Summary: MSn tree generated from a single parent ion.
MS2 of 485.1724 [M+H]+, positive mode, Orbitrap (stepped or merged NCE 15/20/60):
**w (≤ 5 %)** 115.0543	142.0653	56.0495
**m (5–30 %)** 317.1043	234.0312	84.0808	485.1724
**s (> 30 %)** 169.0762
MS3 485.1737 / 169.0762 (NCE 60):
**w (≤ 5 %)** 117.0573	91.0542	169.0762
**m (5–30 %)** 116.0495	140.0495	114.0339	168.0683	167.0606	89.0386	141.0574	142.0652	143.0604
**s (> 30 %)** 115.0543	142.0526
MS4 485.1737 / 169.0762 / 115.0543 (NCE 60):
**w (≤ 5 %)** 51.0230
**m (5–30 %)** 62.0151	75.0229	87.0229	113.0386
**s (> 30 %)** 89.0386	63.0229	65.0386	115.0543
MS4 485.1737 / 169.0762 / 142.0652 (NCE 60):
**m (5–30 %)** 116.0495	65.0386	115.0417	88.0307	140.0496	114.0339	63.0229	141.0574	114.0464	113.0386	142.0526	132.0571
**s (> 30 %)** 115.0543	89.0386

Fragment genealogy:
C24H24F3N6S+, minus C13H15F3N4S gives C11H9N2+, minus C2H2N2 gives C9H7+
C24H24F3N6S+, minus C13H15F3N4S gives C11H9N2+, minus CHN gives C10H8N+
What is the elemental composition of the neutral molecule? C24H23F3N6S
Structural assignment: Cc1c(CN2CCC(Nc3ncnc4sc(CC(F)(F)F)cc34)CC2)ccc2[nH]c(C#N)cc12
